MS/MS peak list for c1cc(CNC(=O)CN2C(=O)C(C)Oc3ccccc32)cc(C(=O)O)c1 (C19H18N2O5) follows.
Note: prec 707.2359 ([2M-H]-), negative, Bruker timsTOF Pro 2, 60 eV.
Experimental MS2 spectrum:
Major, >30%: 120.046 [C7H6NO-]; 160.076 [C10H10NO-]; 204.066; 353.114 [C19H17N2O5-]
Moderate, 5-30%: 104.051 [C7H6N-]; 130.067 [C9H8N-]; 146.023; 158.063 [C10H8NO-]; 162.057 [C9H8NO2-]; 176.072 [C10H10NO2-]; 202.088 [C12H12NO2-]; 281.128; 309.124 [C18H17N2O3-]
Collision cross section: 253.2
